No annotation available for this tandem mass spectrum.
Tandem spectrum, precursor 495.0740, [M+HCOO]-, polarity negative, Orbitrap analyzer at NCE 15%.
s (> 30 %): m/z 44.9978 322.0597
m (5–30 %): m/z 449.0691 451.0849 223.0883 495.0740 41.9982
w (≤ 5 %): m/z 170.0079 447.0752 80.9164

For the [M+HCOO]- case the neutral comes to 495.0740 - 44.9982 = 450.0758 Da.
Accurate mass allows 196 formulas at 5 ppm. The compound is C20H14F4N4O2S (-3.5 ppm, 14 rings plus double bonds).
MS2 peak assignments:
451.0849 C20H15F4N4O2S-, loss of CO2
449.0691 C20H13F4N4O2S-, loss of formic acid from the adduct (CH2O2)
41.9982 CNO-, loss of C20H15F4N3O3S; cyanate
Compound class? Azolidines / Imidazolidines
Identified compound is N-desmethyl enzalutamide; C20H14F4N4O2S; c1cc(C#N)c(C(F)(F)F)cc1N1C(=O)C(C)(C)N(c2ccc(C(N)=O)c(F)c2)C1=S
